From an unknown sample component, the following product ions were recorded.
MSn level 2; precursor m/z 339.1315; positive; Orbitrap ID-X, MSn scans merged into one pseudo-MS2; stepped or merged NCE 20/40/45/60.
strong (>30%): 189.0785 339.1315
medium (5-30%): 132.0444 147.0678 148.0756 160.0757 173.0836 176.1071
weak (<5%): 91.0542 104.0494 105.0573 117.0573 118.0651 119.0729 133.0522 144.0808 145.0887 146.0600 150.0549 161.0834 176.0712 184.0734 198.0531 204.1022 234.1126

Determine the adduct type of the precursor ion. [M+Na]+. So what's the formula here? C17H20N2O4. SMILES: COc1cccc2c1N(C(=O)COCc1cc(C)on1)CCC2.
